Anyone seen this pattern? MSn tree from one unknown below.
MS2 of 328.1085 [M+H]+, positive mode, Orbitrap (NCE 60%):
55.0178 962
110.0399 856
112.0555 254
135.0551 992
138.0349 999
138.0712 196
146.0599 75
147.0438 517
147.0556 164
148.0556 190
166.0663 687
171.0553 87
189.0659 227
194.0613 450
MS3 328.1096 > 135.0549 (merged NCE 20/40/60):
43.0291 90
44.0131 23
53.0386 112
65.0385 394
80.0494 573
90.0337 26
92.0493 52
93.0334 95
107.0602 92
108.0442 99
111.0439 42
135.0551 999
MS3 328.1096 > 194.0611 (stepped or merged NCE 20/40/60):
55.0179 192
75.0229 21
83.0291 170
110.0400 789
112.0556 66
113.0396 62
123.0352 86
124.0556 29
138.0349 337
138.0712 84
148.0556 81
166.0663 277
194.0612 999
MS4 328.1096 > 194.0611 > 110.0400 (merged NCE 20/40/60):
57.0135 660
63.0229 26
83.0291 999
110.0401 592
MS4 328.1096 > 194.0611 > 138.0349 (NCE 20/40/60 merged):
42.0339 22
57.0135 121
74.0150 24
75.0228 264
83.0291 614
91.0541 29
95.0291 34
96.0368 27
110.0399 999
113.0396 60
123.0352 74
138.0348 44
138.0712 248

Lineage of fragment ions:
C17H15FN3O3+ -(C10H8FNO2)-> C7H7N2O+
C17H15FN3O3+ -(C7H6N2O)-> C10H9FNO2+ -(C4H4O2)-> C6H5FN+
C17H15FN3O3+ -(C7H6N2O)-> C10H9FNO2+ -(C3H4O)-> C7H5FNO+
{"formula": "C17H14FN3O3", "smiles": "C(CC(=O)Nc1ccc(F)cc1)C(=O)Nc1noc2ccccc12"}
